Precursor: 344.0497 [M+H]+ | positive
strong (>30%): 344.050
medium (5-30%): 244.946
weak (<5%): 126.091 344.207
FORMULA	C14H18INO
PRECURSOR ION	C14H19INO+
FRAGMENTS	244.946 C8H6IO+
SMILES	Cc1ccc(C(=O)N2CCC(C)CC2)cc1I
INSTRUMENT	Orbitrap ID-X
COLLISION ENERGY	NCE 20
